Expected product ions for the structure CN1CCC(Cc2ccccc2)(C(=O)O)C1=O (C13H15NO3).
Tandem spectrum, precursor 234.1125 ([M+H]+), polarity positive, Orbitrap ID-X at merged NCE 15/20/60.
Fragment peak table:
strong (>30%): 216.102 [C13H14NO2+] 131.085 [C10H11+] 91.054 [C7H7+]
medium (5-30%): 234.113 [C13H16NO3+] 159.080 [C11H11O+] 129.070 [C10H9+] 116.062 [C9H8+]
weak (<5%): 188.107 [C12H14NO+]
